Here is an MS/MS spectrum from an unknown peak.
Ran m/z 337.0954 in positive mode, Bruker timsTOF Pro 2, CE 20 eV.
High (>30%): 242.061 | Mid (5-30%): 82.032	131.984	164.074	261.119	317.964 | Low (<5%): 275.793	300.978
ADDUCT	[M+H]+
PRECURSOR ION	C16H18ClN2O4+
FORMULA	C16H17ClN2O4
SMILES	c1coc(Cl)c1C(=O)N1CC(OC)CC1COc1cccnc1
NAME	3-{[(2S,4R)-1-(2-chlorofuran-3-carbonyl)-4-methoxypyrrolidin-2-yl]methoxy}pyridine
